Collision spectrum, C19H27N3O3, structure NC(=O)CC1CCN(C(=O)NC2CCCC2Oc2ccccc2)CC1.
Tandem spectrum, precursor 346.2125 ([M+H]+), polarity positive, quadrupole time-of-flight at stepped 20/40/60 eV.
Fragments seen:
81.070 19 | 82.065 58 | 84.081 15 | 126.092 100 | 143.118 96 | 152.071 22 | 169.098 45 | 346.213 64.
